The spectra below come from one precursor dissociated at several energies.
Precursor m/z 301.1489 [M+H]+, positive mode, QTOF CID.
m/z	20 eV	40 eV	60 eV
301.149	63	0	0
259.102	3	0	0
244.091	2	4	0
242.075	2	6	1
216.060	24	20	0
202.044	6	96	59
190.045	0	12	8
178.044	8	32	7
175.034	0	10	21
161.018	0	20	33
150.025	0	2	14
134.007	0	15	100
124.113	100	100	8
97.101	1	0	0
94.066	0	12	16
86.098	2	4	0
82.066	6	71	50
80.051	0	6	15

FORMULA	C16H20N4S
SMILES	CC1CC(Nc2cncc(-c3cccs3)n2)CN1C1CC1
NAME	N-(1-cyclopropyl-5-methylpyrrolidin-3-yl)-6-(thiophen-2-yl)pyrazin-2-amine
